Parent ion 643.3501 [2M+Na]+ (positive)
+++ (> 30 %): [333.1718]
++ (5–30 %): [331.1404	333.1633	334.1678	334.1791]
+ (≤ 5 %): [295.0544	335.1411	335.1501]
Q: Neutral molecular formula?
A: C18H22N4O
Q: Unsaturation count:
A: 10
Q: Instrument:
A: Bruker timsTOF Pro 2
Q: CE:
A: 20 eV
Q: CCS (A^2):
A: 248.4
